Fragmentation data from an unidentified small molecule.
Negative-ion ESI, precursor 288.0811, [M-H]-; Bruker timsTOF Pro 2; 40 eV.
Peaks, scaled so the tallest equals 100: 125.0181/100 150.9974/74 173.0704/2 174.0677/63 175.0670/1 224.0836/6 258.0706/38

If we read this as [M-H]-, the neutral should be 288.0811 + 1.0073 = 289.0884 Da.
Even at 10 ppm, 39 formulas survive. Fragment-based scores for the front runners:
C14H15N3O2S -0.4 ppm, 99%
C11H16FN3O3S -4.4 ppm, 99%
C6H14ClF2N7O2 +6.3 ppm, 99%
Fragment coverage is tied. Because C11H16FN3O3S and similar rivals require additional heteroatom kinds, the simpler C14H15N3O2S is chosen (-0.4 ppm; RDBE 9).
How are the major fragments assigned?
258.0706 C13H12N3OS-, loss of formaldehyde (CH2O)
150.9974 C6H3N2OS-, loss of C8H11NO
125.0181 C5H5N2S-, loss of C9H9NO2
The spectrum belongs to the C14H15N3O2S compound CCc1cnccc1C(=O)Nc1nc2c(s1)COCC2.
